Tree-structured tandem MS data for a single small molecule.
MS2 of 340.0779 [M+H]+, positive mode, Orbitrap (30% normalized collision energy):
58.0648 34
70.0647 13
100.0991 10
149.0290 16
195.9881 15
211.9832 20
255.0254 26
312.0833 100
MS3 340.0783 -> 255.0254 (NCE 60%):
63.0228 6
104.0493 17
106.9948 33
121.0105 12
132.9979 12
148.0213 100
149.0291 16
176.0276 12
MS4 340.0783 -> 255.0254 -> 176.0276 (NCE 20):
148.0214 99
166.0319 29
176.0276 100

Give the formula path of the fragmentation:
C14H18N3O3S2+ -(C4H7NO)-> C10H11N2O2S2+
Candidate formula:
C14H17N3O3S2
Structure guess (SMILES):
c1cc(S(=O)(=O)N2CCNC(=O)C2CC)cc2sc(C)nc12
